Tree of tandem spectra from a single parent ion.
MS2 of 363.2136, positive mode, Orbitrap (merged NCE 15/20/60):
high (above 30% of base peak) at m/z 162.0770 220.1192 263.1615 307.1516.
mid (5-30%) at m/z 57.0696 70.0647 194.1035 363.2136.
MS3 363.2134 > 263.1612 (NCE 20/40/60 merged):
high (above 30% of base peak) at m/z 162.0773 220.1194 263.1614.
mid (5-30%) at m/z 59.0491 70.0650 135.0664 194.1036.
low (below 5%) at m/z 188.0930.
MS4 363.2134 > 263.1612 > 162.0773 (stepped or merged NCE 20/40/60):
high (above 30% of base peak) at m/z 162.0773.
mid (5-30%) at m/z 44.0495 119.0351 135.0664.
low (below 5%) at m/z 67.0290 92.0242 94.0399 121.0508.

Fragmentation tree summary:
C17H27N6O3+ -(C5H8O2)-> C12H19N6O+ -(C5H11NO)-> C7H8N5+
Which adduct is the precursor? [M+H]+. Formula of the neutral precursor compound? C17H26N6O3. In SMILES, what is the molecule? c12ncnc(N3CCN(C(=O)OC(C)(C)C)CC3)c1ncn2CCOC.
